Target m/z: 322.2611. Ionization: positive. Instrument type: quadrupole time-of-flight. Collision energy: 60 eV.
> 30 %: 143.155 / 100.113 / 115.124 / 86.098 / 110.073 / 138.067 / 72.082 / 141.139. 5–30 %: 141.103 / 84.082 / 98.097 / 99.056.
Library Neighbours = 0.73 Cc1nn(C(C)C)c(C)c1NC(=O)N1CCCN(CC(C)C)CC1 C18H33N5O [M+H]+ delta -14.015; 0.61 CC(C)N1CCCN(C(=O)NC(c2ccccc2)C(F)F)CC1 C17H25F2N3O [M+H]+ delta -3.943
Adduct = [M+H]+
Neutral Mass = 321.2529
Candidate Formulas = C14H32FN5O2 (-0.6 ppm), C17H31N5O (+3.0 ppm), C14H35N5OS (-7.5 ppm); 6 CHNOPSFCl formulas within 10 ppm
Formula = C17H31N5O
Fragments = 143.155 C8H19N2+; 115.124 C6H15N2+; 100.113 C6H14N+
Smiles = CCCN1CCCN(C(=O)Nc2c(C)nn(C(C)C)c2C)CC1
